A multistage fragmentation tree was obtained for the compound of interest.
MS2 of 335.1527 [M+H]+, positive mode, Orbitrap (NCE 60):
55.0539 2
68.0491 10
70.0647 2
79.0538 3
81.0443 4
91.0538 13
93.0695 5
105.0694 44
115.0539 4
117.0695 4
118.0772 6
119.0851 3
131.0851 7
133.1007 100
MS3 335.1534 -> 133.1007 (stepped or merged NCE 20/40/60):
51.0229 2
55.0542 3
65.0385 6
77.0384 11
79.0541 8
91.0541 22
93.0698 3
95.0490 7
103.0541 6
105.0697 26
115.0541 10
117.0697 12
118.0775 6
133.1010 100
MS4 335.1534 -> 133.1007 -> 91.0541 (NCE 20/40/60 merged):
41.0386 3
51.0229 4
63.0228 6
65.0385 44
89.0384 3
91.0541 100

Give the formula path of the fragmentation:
C16H23N4O2S+ -(C6H10N4O2S)-> C10H13+ -(C3H6)-> C7H7+
Formula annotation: C16H22N4O2S. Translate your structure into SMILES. Cc1cc(C)c(C)c(S(=O)(=O)N2CCC(n3ccnn3)C2)c1C.
